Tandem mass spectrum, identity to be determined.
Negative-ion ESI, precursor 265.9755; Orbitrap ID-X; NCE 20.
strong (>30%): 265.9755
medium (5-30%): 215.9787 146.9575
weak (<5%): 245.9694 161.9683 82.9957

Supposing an [M-H]- ion, M works out to 265.9755 + 1.0073 = 266.9828 Da.
16 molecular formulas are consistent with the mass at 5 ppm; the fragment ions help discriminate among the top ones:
C10H6Cl2F3N -0.6 ppm, 52%
C11H6FNO2S2 +1.4 ppm, 39%
C8H7F2NO3S2 -2.9 ppm, 100%
C6HF4N5OS -3.8 ppm, 52%
Unlike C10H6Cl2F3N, C8H7F2NO3S2 can explain m/z 146.9575, namely as C4H3O2S2-.
Selected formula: C8H7F2NO3S2 (error -2.9 ppm, RDBE 5).
Given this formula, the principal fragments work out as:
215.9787 C7H6NO3S2-, loss of CF2
161.9683 C4H4NO2S2-, loss of C4H2F2O
146.9575 C4H3O2S2-, loss of C4H3F2NO
It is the C8H7F2NO3S2 compound drawn as c1ccsc1S(=O)(=O)NC(=O)C1CC1(F)F.
